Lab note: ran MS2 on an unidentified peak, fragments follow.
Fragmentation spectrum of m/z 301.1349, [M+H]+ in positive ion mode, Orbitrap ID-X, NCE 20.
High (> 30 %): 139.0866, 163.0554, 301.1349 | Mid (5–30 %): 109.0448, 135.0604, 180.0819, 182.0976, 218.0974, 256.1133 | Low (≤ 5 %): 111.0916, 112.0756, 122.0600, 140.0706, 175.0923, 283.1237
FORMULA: C17H17FN2O2
GROUPS: amide; benzene ring; aryl fluoride
SMILES: O=C(Nc1noc2c1CCCC2)C1CC1c1ccc(F)cc1
